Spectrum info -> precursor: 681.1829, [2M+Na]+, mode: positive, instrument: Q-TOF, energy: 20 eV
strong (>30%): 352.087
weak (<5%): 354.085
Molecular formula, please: C14H20ClN3O2S.
